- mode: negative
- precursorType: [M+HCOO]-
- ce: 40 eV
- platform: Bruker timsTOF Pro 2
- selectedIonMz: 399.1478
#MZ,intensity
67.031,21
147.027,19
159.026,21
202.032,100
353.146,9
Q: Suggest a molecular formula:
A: C19H22N4OS
Q: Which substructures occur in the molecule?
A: urea; benzene ring; piperidine; thiophene; imidazole
Q: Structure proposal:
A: O=C(NCCc1csc2ccccc12)N1CCC(n2ccnc2)CC1
